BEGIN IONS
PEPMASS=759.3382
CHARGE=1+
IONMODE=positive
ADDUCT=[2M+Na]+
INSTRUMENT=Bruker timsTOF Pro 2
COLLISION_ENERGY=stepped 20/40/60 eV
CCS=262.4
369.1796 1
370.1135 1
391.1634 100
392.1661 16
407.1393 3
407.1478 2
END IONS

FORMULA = C21H24N2O4
PRECURSOR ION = C42H48N4NaO8+
